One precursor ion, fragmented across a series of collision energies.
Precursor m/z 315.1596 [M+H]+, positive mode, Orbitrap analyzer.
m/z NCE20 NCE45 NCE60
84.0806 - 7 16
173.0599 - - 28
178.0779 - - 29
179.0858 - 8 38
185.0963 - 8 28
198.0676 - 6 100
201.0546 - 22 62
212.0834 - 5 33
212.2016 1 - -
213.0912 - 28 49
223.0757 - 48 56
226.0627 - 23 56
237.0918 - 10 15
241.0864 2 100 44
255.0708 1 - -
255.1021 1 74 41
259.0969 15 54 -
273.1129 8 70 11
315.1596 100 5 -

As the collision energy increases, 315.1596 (C19H23O4+) gives way to 198.0676 (C13H10O2+) as the dominant ion.
Question: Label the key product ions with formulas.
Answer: 273.1129 C16H17O4+, 255.1021 C16H15O3+, 241.0864 C15H13O3+, 237.0918 C16H13O2+, 226.0627 C14H10O3+, 223.0757 C15H11O2+, 213.0912 C14H13O2+, 212.0834 C14H12O2+
Question: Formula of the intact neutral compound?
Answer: C19H22O4
Question: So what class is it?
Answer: Furanocoumarins
Question: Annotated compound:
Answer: Rutamarin alcohol
Question: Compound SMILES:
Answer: C=CC(C)(C)c1cc2cc3c(cc2oc1=O)OC(C(C)(C)O)C3
